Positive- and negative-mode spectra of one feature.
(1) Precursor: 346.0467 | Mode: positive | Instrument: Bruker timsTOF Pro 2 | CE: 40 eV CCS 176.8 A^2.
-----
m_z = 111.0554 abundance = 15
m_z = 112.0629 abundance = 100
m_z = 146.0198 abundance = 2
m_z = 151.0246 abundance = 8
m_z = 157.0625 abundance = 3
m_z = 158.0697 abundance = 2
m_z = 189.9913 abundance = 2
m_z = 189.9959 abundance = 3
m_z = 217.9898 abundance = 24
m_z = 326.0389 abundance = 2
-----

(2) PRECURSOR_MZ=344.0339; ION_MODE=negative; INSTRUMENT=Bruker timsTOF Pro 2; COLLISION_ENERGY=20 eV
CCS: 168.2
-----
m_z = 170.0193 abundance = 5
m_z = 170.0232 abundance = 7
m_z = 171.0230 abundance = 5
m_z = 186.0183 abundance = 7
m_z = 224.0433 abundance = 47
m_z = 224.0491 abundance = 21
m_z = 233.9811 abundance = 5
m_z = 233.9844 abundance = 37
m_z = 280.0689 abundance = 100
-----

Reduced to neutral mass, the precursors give 345.0394 from 346.0467 as [M+H]+, 345.0412 from 344.0339 as [M-H]-.
Formula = C13H10F3N3O3S
Fragments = from the [M-H]- precursor, 233.9844 C8H3F3NO2S-; 186.0183 C8H6F2NS-; 170.0232 C8H3F3N-
Smiles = CCc1nc(CS(=O)(=O)c2ccc(C#N)c(C(F)(F)F)c2)no1
